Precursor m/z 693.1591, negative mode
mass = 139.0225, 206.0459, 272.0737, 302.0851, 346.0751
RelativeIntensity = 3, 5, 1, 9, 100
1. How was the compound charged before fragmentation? [2M-H]-
2. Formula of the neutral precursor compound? C17H17NO5S
3. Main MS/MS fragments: 346.0751 C17H16NO5S-; 302.0851 C16H16NO3S-; 206.0459 C10H8NO4-; 139.0225 C7H7OS-
4. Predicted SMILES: COCc1cc(NC(=O)c2cc3c(s2)CCOC3)cc(C(=O)O)c1
5. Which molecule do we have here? 3-(methoxymethyl)-5-{4H,6H,7H-thieno[3,2-c]pyran-2-amido}benzoic acid
6. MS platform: Bruker timsTOF Pro 2
7. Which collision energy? 40 eV
8. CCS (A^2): 256.5
